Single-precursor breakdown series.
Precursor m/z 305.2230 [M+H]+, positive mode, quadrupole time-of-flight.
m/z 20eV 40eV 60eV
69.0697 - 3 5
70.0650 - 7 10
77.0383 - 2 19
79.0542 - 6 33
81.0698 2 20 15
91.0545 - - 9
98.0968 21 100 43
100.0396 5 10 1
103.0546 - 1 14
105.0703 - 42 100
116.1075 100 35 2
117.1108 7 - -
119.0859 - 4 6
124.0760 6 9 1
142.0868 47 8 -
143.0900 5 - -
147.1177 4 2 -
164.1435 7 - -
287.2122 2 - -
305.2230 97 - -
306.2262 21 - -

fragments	142.0868 C7H12NO2+, 116.1075 C6H14NO+, 100.0396 C4H6NO2+, 98.0968 C6H12N+, 81.0698 C6H9+, 79.0542 C6H7+, 77.0383 C6H5+, 70.0650 C4H8N+
formula	C18H28N2O2
smiles	Cc1cccc(C(C)(C)CNC(=O)N2CCC(O)CC2C)c1
